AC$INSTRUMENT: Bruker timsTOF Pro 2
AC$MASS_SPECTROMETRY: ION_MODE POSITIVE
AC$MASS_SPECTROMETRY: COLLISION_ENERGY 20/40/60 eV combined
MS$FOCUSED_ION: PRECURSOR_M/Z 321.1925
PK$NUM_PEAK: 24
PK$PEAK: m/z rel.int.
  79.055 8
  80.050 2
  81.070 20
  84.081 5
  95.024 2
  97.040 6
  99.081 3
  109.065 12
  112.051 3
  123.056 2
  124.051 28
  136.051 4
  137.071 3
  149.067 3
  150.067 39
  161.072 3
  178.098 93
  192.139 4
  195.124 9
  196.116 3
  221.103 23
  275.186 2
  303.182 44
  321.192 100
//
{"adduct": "[M+H]+", "formula": "C16H24N4O3", "smiles": "O=C(NC1CCCN(c2ncc[nH]c2=O)C1)C1(O)CCCCC1", "name": "1-hydroxy-N-[1-(3-oxo-3,4-dihydropyrazin-2-yl)piperidin-3-yl]cyclohexane-1-carboxamide"}
